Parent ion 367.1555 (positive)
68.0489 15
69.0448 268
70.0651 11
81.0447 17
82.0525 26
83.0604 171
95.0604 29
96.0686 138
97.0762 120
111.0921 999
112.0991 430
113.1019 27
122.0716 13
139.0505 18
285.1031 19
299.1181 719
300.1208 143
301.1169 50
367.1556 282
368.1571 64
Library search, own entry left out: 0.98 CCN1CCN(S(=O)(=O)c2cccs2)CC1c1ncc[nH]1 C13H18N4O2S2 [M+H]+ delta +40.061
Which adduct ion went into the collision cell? [M+H]+
Molecule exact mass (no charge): 366.1474
Q: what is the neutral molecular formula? C15H22N6O3S
What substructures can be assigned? amide; tertiary amine; sulfonamide; piperazine; imidazole
Proposed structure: CCN1CCN(S(=O)(=O)c2cc(C(N)=O)n(C)c2)CC1c1ncc[nH]1
Instrument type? Bruker timsTOF Pro 2
Which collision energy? 20/40/60 eV combined
Collision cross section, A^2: 186.9
